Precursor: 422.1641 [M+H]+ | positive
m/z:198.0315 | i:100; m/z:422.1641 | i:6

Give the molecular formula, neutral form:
C21H25ClFN3O3
Proposed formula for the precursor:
C21H26ClFN3O3+
Compound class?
Aminophenyl ethers
2D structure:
CCOc1cc(N)c(Cl)cc1C(=O)NCC1CN(Cc2ccc(F)cc2)CCO1
Library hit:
Mosapride
Which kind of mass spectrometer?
Orbitrap ID-X
Energy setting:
NCE 20%
